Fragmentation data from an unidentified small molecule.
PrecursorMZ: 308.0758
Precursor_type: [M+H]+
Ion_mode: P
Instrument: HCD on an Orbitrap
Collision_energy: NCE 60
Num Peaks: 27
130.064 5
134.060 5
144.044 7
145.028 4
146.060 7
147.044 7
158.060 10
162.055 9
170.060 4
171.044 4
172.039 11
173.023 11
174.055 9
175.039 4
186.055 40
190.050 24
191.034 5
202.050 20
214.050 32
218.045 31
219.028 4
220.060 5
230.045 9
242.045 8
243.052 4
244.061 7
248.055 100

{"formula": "C14H13NO7", "smiles": "O=C1NC2C(=CC(O)C(O)C2O)c2cc3c(c(O)c21)OCO3", "name": "Narciclasine"}
